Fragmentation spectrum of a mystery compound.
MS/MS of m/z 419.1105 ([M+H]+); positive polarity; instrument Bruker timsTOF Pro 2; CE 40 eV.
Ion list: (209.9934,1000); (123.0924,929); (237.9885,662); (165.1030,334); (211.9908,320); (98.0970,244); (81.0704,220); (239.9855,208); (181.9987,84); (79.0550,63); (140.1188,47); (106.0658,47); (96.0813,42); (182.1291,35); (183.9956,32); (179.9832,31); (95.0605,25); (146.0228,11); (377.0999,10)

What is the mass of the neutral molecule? 418.1020
Parent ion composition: C17H19ClF3N4O3+
Which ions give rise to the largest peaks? 237.9885 C8H4ClF3NO2+, 209.9934 C7H4ClF3NO+, 181.9987 C6H4ClF3N+, 98.0970 C6H12N+, 81.0704 C6H9+
Composition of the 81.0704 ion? C6H9+
Determine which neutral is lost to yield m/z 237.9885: C9H15N3O
Neutral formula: C17H18ClF3N4O3
DBE: 9
Notes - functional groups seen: amide, pyridine, trifluoromethyl, aryl chloride
Write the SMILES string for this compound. Cc1nc(C2(NC(=O)Cn3cc(C(F)(F)F)cc(Cl)c3=O)CCCCC2)no1
